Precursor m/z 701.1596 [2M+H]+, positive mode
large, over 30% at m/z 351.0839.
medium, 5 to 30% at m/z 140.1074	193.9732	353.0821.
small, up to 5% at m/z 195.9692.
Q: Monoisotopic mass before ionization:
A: 350.0759
Q: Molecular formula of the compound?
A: C16H18N2O3S2
Q: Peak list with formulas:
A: 193.9732 C8H4NOS2+, 140.1074 C8H14NO+
Q: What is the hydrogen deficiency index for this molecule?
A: 9
Q: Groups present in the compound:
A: carboxylic acid; amide; piperidine; thiophene; thiazole
Q: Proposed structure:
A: c1(C(=O)N2CCCCC2CCC(=O)O)cnc(-c2cccs2)s1
Q: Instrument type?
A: Bruker timsTOF Pro 2
Q: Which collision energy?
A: stepped 20/40/60 eV
Q: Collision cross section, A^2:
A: 248.5
